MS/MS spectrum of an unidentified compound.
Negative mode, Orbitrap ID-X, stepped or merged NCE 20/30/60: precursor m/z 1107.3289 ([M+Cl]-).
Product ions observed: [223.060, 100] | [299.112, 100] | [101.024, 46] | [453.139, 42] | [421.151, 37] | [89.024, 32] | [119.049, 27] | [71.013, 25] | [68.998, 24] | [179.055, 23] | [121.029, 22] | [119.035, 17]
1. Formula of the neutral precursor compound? C48H64O27
2. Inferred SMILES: CC=C1C(OC2OC(CO)C(O)C(O)C2O)OC=C(C(=O)OC)C1CC(=O)OCC1OC(OCCc2ccc(OC(=O)CC3C(C(=O)OC)=COC(OC4OC(CO)C(O)C(O)C4O)C3=CC)cc2)C(O)C(O)C1O
3. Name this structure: GI-3
4. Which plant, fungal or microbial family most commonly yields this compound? Oleaceae
